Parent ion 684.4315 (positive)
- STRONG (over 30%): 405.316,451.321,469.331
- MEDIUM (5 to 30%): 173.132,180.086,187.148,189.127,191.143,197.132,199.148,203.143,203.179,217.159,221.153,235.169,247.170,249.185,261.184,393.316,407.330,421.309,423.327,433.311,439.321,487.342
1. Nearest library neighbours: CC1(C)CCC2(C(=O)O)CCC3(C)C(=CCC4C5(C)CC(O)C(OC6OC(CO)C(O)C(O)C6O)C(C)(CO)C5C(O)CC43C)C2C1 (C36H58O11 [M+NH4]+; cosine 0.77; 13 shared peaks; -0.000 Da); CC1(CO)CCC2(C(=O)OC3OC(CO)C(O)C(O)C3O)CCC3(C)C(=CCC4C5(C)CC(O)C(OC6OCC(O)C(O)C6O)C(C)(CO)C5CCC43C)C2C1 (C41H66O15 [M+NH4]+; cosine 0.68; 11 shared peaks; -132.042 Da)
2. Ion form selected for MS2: [M+NH4]+
3. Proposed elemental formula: C36H58O11
4. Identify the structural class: Prenol lipids / Terpene glycosides
5. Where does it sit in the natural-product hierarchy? Terpenoids / Triterpenoids
6. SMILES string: CC1(C)CCC2(C(=O)OC3OC(CO)C(O)C(O)C3O)CCC3(C)C(=CCC4C5(C)CC(O)C(O)C(C)(CO)C5C(O)CC43C)C2C1
7. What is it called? chebuloside II
8. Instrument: Orbitrap ID-X
9. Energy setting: NCE 20
